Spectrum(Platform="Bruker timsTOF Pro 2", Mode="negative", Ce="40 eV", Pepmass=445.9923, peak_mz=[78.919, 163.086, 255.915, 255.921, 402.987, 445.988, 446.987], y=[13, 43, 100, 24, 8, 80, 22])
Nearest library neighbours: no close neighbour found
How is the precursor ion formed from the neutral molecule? [M-H]-
Mass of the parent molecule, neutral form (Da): 446.9985
Which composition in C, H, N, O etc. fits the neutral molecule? C19H15BrClN3O3
Structure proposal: CCNC(=O)c1ccc(NC(=O)c2c[nH]c3c(Cl)cc(Br)cc3c2=O)cc1
Record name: 6-bromo-8-chloro-N-[4-(ethylcarbamoyl)phenyl]-4-oxo-1,4-dihydroquinoline-3-carboxamide
